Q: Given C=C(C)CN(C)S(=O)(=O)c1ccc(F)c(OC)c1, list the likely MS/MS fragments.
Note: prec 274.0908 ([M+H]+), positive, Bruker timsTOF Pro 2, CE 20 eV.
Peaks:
# Major, >30%
179.087, 181.103, 189.003 [C7H6FO3S+]
# Moderate, 5-30%
125.040 [C7H6FO+], 165.072, 180.095, 243.050 [C11H12FO3S+], 274.091 [C12H17FNO3S+]
CCS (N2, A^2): 155.4
